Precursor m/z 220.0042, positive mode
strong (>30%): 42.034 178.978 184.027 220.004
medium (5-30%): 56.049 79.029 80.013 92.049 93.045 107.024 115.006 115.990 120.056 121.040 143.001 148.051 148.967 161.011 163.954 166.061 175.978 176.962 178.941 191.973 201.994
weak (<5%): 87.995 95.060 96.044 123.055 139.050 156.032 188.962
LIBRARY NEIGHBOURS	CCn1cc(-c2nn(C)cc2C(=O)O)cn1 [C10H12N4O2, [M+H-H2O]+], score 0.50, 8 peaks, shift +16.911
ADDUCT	[M+H]+
CANDIDATE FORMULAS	C10H2FNO4 (+0.6 ppm), C7H7Cl2N3O (+1.4 ppm), C6H7ClN3O2P (+2.2 ppm), C7H3F2NO5 (-4.6 ppm); 8 CHNOPSFCl formulas within 5 ppm
FORMULA	C7H7Cl2N3O
SMILES	c12c(Cl)nnc(Cl)c1N(C)CCO2
NAME	5,8-DICHLORO-3,4-DIHYDRO-4-METHYL-2H-PYRIDAZINO[4,5-B][1,4]OXAZINE
INSTRUMENT	Orbitrap ID-X
COLLISION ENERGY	45% (normalized)
